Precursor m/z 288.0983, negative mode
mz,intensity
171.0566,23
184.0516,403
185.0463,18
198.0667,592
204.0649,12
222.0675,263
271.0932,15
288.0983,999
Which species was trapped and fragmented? [M-H]-. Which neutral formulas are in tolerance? C9H16ClN7O2 (+0.6 ppm), C14H15N3O4 (-2.4 ppm), C7H20FN5O2S2 (+4.6 ppm), C7H12F5N7 (-6.4 ppm); 31 CHNOPSFCl formulas within 10 ppm. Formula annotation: C14H15N3O4. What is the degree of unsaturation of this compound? 9. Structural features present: alcohol, benzene ring, furan, pyrimidine. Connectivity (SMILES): OCC(O)(CO)CNc1ncnc2c1oc1ccccc12. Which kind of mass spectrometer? Bruker timsTOF Pro 2. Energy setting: 20 eV. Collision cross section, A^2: 177.8.
